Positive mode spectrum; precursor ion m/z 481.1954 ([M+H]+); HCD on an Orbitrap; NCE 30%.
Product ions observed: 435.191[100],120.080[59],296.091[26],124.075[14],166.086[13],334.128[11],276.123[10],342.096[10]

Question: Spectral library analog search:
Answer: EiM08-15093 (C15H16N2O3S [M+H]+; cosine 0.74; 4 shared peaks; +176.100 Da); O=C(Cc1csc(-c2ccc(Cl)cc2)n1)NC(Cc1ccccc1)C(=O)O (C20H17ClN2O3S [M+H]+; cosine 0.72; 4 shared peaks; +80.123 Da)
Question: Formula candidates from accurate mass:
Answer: C17H33ClF3N4O4P (+0.2 ppm), C13H34FN8O4PS2 (+3.2 ppm), C26H28N2O7 (-3.2 ppm); 143 CHNOPSFCl formulas within 5 ppm
Question: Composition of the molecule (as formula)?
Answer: C26H28N2O7
Question: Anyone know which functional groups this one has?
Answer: carboxylic acid; amide; ketone; benzene ring; piperidine
Question: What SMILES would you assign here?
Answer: CC(=O)N1CCC2(CC1)CC(=O)c1ccc(OCC(=O)NC(Cc3ccccc3)C(=O)O)cc1O2
